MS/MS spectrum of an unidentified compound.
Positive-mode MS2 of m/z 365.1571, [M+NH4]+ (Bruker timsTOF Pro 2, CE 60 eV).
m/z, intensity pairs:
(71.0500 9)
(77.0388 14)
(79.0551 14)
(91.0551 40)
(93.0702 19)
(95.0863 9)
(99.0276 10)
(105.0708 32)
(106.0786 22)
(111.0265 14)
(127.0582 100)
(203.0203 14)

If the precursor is [M+NH4]+, then M = 365.1571 - 18.0338 = 347.1233 Da.
Tolerance 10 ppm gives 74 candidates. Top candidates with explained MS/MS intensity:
C13H19F2N5O2S +1.5 ppm, 100%
C15H25NO4S2 +2.2 ppm, 100%
C16H18FN5OS +4.8 ppm, 100%
Tied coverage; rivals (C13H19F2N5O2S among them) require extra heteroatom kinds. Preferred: C15H25NO4S2, +2.2 ppm, RDBE 4.
Here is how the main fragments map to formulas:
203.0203 C8H11O2S2+, loss of C7H18N2O2
127.0582 C7H11S+, loss of C8H18N2O4S
95.0863 C7H11+, loss of C8H18N2O4S2
93.0702 C7H9+, loss of C8H20N2O4S2
91.0551 C7H7+, loss of C8H22N2O4S2
79.0551 C6H7+, loss of C9H22N2O4S2
77.0388 C6H5+, loss of C9H24N2O4S2
71.0500 C4H7O+, loss of C11H22N2O3S2
These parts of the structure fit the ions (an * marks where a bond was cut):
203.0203 *S(=O)(=O)c1ccc(C(C)(C)C)s1
71.0500 *C1CCOC1
The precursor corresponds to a C15H25NO4S2 species with structure CC(COC1CCOC1)NS(=O)(=O)c1ccc(C(C)(C)C)s1.
